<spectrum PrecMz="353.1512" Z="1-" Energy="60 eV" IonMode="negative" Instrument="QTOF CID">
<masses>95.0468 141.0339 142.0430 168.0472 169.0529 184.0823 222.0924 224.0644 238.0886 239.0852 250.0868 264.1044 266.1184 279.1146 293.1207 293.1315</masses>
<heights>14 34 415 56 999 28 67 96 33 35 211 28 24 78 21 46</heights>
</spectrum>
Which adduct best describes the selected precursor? [M-H]-
Ion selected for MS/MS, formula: C20H21N2O4-
For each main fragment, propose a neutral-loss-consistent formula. 293.1315 C18H17N2O2-; 279.1146 C17H15N2O2-; 250.0868 C16H12NO2-; 222.0924 C15H12NO-; 168.0472 C11H6NO-
Anyone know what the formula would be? C20H22N2O4
What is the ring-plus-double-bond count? 11
What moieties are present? carboxylic acid, amide, methoxy, benzene ring, pyridine, piperidine
Tentative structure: COc1ccc(-c2cncc(C(=O)N3CCC(C(=O)O)CC3C)c2)cc1
